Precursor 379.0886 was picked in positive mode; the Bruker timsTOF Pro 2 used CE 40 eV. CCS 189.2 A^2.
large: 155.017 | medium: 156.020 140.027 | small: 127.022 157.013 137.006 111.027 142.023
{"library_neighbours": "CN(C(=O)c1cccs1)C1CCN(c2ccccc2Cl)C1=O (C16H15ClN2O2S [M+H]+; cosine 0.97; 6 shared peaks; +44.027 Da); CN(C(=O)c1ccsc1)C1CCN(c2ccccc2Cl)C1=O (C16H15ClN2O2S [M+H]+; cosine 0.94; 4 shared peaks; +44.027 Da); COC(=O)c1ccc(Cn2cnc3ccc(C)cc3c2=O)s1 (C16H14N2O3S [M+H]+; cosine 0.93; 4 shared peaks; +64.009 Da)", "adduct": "[M+H]+", "neutral_mass": "378.0805", "candidate_formulas": "C16H24ClO4PS (-2.2 ppm), C18H19ClN2O3S (+2.2 ppm), C17H19N2O4PS (+2.7 ppm), C16H21ClFO5P (+3.7 ppm), C10H20ClFN4O6S (+9.8 ppm); 169 CHNOPSFCl formulas within 10 ppm", "formula": "C18H19ClN2O3S", "fragments": "155.017 C7H7O2S+, 140.027 C7H7ClN+, 127.022 C6H7OS+", "groups": "carboxylic acid, lactam, tertiary amine, benzene ring, thiophene, aryl chloride", "smiles": "Cc1sc(C(=O)O)cc1CN(C)C1CCN(c2ccccc2Cl)C1=O", "name": "4-({[1-(2-chlorophenyl)-2-oxopyrrolidin-3-yl](methyl)amino}methyl)-5-methylthiophene-2-carboxylic acid"}
